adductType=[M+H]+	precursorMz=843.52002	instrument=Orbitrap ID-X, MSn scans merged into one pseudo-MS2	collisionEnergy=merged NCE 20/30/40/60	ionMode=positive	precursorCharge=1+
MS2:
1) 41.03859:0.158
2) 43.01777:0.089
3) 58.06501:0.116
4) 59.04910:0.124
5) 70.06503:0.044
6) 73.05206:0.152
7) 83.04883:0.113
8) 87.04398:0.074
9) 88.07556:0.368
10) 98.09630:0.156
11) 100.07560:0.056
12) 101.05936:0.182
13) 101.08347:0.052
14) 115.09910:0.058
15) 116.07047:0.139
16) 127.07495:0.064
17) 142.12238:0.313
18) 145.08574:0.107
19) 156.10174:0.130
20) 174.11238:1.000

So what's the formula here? C43H74N2O14. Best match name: Spiramycin. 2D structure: COC1C(O)CC(=O)OC(C)CC=CC=CC(OC2CCC(N(C)C)C(C)O2)C(C)CC(CC=O)C1OC1OC(C)C(OC2CC(C)(O)C(O)C(C)O2)C(N(C)C)C1O.
